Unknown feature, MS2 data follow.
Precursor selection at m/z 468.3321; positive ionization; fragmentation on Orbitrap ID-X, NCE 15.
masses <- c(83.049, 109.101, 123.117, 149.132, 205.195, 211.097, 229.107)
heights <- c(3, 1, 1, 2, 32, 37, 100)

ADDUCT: [M+NH4]+
FORMULA: C26H42O6
SMILES: C=C1CCCC2(C)CCC(C(C)(C)OC3OC(C)C(O)C(O)C3OC(=O)C(C)=CC)CC12
